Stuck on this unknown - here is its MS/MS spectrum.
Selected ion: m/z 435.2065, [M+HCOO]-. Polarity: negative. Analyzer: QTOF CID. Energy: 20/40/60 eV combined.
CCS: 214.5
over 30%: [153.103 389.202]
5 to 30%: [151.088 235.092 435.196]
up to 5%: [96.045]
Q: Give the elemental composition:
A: C20H30N4O2S
Q: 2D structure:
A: CN1CC2C(CCCN2C(=O)NCC2CCN(Cc3cccs3)CC2)C1=O
